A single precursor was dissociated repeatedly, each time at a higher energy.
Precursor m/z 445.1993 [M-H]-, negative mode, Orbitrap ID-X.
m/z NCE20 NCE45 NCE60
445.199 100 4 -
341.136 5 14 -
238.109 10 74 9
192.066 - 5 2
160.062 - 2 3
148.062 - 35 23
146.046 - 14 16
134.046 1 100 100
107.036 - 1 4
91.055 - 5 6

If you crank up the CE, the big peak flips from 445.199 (C24H25N6O3-) to 134.046 (C5H4N5-).
1. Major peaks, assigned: 341.136 C16H17N6O3-; 238.109 C13H12N5-; 148.062 C6H6N5-; 146.046 C6H4N5-; 134.046 C5H4N5-
2. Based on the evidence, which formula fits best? C24H26N6O3
3. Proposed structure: COc1cc(OC)cc(C(=O)NCCn2ncc3c(NCCc4ccccc4)ncnc32)c1
